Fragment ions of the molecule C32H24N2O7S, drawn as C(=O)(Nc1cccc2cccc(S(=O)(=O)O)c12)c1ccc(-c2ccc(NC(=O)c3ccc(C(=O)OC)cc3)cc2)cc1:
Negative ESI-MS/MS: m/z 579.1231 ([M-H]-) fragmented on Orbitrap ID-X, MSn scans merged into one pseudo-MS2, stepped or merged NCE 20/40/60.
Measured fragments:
strong (>30%): 79.9571 80.9648 168.0450 184.0398 221.0145 579.1213
medium (5-30%): 41.9983 222.0223
